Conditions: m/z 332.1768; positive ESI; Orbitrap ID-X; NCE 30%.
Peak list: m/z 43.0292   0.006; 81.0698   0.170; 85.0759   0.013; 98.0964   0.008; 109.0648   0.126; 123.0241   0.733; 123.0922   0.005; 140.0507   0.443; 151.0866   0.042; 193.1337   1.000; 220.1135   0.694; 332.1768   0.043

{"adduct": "[M+H]+", "candidate_formulas": "C18H22FN3O2 (-0.2 ppm), C8H20F3N9O2 (+1.0 ppm), C10H26FN5O4S (+1.7 ppm), C11H22FN9S (-2.3 ppm), C21H21N3O (+3.2 ppm); 16 CHNOPSFCl formulas within 5 ppm", "formula": "C18H22FN3O2", "fragments": "220.1135 C13H15FNO+, 193.1337 C11H17N2O+, 123.0241 C7H4FO+", "name": "2-FLUORO-N-{1-[3-(PROPAN-2-YL)-1,2,4-OXADIAZOL-5-YL]CYCLOHEXYL}BENZAMIDE", "smiles": "c1(C2(NC(=O)c3ccccc3F)CCCCC2)nc(C(C)C)no1"}
